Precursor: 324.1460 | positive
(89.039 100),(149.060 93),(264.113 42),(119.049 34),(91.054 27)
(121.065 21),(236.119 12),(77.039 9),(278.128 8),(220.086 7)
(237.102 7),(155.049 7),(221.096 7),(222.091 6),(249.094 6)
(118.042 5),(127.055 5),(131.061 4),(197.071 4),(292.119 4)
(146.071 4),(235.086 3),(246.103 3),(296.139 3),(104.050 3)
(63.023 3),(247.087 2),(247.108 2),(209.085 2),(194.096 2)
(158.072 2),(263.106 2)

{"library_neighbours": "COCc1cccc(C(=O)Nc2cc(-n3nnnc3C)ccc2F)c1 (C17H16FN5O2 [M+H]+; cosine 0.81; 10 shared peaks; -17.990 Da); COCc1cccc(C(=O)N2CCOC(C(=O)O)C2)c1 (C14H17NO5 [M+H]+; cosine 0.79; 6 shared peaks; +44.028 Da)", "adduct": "[M+H]+", "formula": "C17H17N5O2", "rdbe": "12", "smiles": "COCc1cccc(C(=O)Nc2ccc(C)c(-n3cnnn3)c2)c1", "instrument": "Bruker timsTOF Pro 2", "collision_energy": "stepped 20/40/60 eV", "ccs": "190.4"}
